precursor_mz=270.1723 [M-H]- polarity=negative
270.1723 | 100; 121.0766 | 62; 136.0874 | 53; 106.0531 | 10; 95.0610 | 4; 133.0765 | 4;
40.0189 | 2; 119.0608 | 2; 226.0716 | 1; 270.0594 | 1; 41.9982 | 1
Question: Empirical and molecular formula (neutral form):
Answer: C15H21N5
Question: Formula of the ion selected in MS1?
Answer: C15H20N5-
Question: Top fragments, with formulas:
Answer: 136.0874 C7H10N3-; 121.0766 C7H9N2-; 106.0531 C6H6N2-
Question: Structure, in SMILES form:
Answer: CCc1cc(N2CCC(c3ncc[nH]3)CC2)nc(C)n1
Question: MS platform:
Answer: Orbitrap ID-X
Question: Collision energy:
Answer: NCE 20/45/60 merged
